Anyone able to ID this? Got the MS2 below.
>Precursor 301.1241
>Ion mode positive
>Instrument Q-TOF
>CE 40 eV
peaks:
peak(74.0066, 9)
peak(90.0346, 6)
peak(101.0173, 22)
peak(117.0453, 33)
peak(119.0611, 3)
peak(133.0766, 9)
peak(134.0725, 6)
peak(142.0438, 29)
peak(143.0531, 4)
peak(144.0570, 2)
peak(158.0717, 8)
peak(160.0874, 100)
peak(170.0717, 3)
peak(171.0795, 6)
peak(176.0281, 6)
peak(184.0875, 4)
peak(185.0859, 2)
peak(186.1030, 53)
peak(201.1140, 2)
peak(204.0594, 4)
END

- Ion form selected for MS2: [M+H]+
- Monoisotopic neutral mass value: 300.1157
- Deduce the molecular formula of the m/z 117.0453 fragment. C7H5N2+
- Neutral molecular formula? C14H16N6S
- In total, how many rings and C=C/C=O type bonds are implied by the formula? 10
- Which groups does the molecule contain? aniline nitrogen, nitrile, pyridine, piperazine
- SMILES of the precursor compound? Cc1cc(C#N)cc(N2CCN(c3nc(C)ns3)CC2)n1
- Name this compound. 2-methyl-6-[4-(3-methyl-1,2,4-thiadiazol-5-yl)piperazin-1-yl]pyridine-4-carbonitrile
